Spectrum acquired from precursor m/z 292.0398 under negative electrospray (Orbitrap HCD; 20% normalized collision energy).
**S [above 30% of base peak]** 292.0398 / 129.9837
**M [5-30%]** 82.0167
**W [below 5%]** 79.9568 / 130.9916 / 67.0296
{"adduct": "[M-H]-", "precursor_ion": "C12H10N3O4S-", "formula": "C12H11N3O4S", "smiles": "O=C(O)c1ccc2c(c1)CCN2S(=O)(=O)c1cnc[nH]1"}
